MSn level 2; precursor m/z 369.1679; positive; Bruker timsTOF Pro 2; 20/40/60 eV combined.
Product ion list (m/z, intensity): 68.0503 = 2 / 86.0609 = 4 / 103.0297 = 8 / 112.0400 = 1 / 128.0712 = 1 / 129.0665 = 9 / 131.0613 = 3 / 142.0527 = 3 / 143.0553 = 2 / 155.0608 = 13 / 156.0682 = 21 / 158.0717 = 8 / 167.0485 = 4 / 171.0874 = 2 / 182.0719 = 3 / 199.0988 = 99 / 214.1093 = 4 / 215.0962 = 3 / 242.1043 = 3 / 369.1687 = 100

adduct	[M+H]+
formula	C18H20N6O3
smiles	CC(=O)N1CC(O)CC1c1nc(-c2ccc(-n3nc(C)cc3C)nc2)no1
